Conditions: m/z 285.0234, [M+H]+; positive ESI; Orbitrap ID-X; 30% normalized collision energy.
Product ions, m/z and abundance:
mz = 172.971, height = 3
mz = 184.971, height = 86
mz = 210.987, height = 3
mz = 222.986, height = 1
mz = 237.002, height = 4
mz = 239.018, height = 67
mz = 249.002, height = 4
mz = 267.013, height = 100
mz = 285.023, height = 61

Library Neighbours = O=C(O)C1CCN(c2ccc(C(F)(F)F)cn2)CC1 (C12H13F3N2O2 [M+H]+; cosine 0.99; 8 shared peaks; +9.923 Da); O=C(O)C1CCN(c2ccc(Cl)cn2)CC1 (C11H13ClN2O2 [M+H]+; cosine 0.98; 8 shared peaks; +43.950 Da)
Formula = C11H13BrN2O2
Fragments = 267.013 C11H12BrN2O+; 249.002 C11H10BrN2+; 239.018 C10H12BrN2+; 237.002 C10H10BrN2+; 210.987 C8H8BrN2+; 184.971 C6H6BrN2+
Smiles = O=C(O)C1CCN(c2cccc(Br)n2)CC1
